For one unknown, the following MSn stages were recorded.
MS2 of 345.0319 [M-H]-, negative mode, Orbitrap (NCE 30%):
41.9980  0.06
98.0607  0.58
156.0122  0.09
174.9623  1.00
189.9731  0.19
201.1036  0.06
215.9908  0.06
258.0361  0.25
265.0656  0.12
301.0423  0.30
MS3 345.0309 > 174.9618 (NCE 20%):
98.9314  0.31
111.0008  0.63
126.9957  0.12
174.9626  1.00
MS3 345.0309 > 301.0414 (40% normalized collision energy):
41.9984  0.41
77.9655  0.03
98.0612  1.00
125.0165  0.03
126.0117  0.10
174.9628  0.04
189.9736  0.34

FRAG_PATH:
C13H14ClN2O5S- -(C7H10N2O3)-> C6H4ClO2S-
C13H14ClN2O5S- -(CO2)-> C12H14ClN2O3S-
FORMULA	C13H15ClN2O5S
SMILES	C1C(C(N)=O)CCCN1S(=O)(=O)c1ccc(C(=O)O)cc1Cl
NAME	4-[(3-carbamoylpiperidin-1-yl)sulfonyl]-3-chlorobenzoic acid
